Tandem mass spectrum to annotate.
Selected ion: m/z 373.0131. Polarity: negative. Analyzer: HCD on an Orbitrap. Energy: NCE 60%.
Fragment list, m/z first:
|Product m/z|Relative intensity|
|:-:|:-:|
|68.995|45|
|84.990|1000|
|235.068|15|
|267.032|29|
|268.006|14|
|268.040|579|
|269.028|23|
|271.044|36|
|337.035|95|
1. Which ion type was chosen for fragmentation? [M+Cl]-
2. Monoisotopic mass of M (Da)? 338.0434
3. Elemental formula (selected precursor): C16H10Cl2F3N2O-
4. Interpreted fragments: 337.035 C16H9ClF3N2O-, 271.044 C15H9ClFN2-, 84.990 CF3O-, 68.995 CF3-
5. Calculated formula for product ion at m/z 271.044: C15H9ClFN2-
6. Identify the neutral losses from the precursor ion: ClH (hydrogen chloride) to 337.035
7. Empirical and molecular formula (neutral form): C16H10ClF3N2O
8. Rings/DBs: 11
9. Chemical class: Quinolines and derivatives / Aminoquinolines and derivatives
10. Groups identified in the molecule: aniline nitrogen, benzene ring, pyridine, trifluoromethyl, aryl chloride
11. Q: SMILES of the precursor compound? FC(F)(F)Oc1ccc(Nc2ccc3cccc(Cl)c3n2)cc1
